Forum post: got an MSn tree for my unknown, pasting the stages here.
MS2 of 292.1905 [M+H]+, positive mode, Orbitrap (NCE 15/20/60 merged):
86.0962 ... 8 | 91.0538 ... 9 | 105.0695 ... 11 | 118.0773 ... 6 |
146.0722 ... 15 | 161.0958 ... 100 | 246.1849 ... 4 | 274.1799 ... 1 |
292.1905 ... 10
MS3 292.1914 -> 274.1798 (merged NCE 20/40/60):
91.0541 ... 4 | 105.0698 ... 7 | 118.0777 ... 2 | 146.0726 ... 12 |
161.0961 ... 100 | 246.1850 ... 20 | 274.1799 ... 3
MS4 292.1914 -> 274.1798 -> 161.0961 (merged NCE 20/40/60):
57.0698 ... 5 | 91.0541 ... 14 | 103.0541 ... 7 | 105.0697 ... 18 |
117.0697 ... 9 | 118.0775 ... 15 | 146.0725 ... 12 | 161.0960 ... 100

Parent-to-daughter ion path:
C17H26NO3+ -(H2O)-> C17H24NO2+ -(C6H11NO)-> C11H13O+
Q: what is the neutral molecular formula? C17H25NO3
Assigned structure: CC(C)CC(NC(=O)c1ccc(C(C)(C)C)cc1)C(=O)O
